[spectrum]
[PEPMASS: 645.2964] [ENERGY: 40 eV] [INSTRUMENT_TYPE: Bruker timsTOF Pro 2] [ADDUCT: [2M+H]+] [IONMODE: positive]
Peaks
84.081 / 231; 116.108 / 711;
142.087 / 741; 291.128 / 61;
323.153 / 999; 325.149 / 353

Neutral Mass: 322.1448
Formula: C17H23ClN2O2
Precursor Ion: C34H47Cl2N4O4+
Fragments: 323.153 C17H24ClN2O2+; 142.087 C7H12NO2+; 116.108 C6H14NO+; 84.081 C5H10N+
Diagnostic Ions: 84.081 = tetrahydropyridinium (piperidine type)
Smiles: COC1CCN(C(=O)NC2CC(c3cccc(Cl)c3)C2)CC1
